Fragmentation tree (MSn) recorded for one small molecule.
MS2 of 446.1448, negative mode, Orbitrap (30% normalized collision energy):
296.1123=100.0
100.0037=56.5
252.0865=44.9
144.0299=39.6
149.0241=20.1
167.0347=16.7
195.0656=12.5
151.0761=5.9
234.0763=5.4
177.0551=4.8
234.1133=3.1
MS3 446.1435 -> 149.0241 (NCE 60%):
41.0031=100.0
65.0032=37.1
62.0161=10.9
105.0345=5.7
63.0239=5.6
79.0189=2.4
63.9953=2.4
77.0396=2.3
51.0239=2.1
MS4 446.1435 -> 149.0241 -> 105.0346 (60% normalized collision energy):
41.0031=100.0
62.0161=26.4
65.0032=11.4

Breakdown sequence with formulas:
C22H24NO9- -(C14H19NO6)-> C8H5O3- -(CO2)-> C7H5O-
1. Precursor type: [M-H]-
2. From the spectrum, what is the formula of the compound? C22H25NO9
3. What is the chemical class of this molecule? Phenylpropanoids and polyketides > Depsides and depsidones
4. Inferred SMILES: CC(O)C(NC(=O)c1c(C)cc(OC(=O)c2c(C)c(C)c(O)c(C)c2O)cc1O)C(=O)O
